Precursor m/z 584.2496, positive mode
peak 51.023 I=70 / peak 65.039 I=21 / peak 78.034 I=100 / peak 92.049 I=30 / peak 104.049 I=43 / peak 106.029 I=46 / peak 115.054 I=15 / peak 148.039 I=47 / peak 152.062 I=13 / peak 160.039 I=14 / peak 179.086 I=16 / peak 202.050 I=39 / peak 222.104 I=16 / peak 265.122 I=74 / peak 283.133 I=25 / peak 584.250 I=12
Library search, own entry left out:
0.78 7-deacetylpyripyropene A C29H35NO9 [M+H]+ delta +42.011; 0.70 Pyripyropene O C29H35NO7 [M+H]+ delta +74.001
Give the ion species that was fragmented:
[M+H]+
Neutral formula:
C31H37NO10
Annotated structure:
CC(=O)OCC1(C)C(OC(C)=O)CCC2(C)C1CC(OC(C)=O)C1(C)Oc3cc(-c4cccnc4)oc(=O)c3C(O)C21
Proposed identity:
Pyripyropene A
What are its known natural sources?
Aspergillus fumigatus, Neosartorya pseudofischeri, Aspergillus sydowii, among others
Which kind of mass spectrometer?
Orbitrap ID-X, MSn scans merged into one pseudo-MS2
Energy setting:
merged NCE 20/40/45/60
